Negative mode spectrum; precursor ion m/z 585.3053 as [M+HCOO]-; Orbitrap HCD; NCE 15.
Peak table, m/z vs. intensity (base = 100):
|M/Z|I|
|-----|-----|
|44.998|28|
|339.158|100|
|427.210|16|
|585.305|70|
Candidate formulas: C29H44N6S2 (+0.4 ppm), C29H36N10O (-0.5 ppm), C32H44O7 (-3.0 ppm), C20H42ClF5N8O (-3.6 ppm); 105 CHNOPSFCl formulas within 5 ppm. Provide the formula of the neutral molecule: C32H44O7. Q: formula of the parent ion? C33H45O9-. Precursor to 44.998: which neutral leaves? C32H44O7. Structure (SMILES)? CC(C)C(=O)OCC(=O)C12OC(C3CCCCC3)OC1CC1C3CCC4=CC(=O)C=CC4(C)C3C(O)CC12C. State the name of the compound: Ciclesonide.
